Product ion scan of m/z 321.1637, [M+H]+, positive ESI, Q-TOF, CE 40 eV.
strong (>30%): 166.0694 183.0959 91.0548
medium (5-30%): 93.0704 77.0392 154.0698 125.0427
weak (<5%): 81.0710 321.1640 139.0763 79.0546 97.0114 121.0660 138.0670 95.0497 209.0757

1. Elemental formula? C17H24N2O2S
2. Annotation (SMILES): Cc1nc2c(s1)CCCC2CNC(=O)C1CC12CCOCC2
3. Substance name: N-[(2-methyl-4,5,6,7-tetrahydro-1,3-benzothiazol-4-yl)methyl]-6-oxaspiro[2.5]octane-1-carboxamide
